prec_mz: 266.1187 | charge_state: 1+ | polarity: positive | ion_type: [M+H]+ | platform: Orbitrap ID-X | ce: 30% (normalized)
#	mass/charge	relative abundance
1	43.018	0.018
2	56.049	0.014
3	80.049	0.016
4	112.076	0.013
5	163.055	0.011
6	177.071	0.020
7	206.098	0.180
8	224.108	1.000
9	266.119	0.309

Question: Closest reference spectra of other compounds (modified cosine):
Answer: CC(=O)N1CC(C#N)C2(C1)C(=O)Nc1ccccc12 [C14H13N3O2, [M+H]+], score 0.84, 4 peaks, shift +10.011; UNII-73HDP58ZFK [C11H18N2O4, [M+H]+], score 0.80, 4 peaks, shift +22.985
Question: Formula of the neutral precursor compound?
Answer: C14H16FNO3
Question: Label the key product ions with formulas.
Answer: 224.108 C12H15FNO2+, 206.098 C12H13FNO+
Question: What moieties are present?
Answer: amide; ketone; phenol; benzene ring; piperidine; aryl fluoride
Question: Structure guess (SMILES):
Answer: CC(=O)N1CCC(C(=O)c2cc(F)ccc2O)CC1
